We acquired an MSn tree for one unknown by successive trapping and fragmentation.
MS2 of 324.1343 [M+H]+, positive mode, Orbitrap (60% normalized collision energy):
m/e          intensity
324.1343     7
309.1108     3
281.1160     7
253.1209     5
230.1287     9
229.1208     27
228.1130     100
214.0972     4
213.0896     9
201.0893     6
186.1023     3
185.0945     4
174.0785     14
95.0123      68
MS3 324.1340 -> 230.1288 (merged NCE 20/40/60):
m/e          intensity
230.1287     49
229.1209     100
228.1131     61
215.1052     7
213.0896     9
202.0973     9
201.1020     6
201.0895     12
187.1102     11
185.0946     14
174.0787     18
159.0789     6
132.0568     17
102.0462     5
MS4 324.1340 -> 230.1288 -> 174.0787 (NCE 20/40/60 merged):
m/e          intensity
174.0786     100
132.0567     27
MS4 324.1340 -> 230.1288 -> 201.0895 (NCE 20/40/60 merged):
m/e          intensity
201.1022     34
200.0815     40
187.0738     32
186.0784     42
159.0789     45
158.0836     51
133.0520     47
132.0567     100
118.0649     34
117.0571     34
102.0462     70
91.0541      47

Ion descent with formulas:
C18H18N3O3+ -(C5H2O2)-> C13H16N3O+ -(C3H6N)-> C10H10N2O+
C18H18N3O3+ -(C5H2O2)-> C13H16N3O+ -(C2H5)-> C11H11N3O+
FORMULA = C18H17N3O3
SMILES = COc1cccc(-c2cn3c(n2)N(C(=O)c2ccco2)CCC3)c1
NAME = 8-(FURAN-2-CARBONYL)-2-(3-METHOXYPHENYL)-5H,6H,7H,8H-IMIDAZO[1,2-A]PYRIMIDINE
